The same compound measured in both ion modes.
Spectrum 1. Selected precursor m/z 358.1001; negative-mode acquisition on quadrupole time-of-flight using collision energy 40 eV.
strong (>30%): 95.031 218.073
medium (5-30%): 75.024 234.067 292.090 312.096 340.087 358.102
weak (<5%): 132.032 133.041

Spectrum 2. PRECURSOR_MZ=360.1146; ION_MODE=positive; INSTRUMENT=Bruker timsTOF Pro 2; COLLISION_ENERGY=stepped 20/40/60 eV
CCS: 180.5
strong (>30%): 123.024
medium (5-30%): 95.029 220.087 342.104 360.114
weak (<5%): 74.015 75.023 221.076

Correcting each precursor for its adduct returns 359.1074 from 358.1001 as [M-H]-, 359.1073 from 360.1146 as [M+H]+.
Q: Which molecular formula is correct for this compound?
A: C21H14FN3O2
Q: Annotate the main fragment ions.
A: from the [M+H]+ precursor, 342.104 C21H13FN3O+, 220.087 C14H10N3+, 123.024 C7H4FO+, 95.029 C6H4F+, 75.023 C6H3+
Q: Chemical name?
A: 2-fluoro-N-[2-(3-oxo-3,4-dihydroquinoxalin-2-yl)phenyl]benzamide
Q: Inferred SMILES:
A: O=C(Nc1ccccc1-c1nc2ccccc2[nH]c1=O)c1ccccc1F
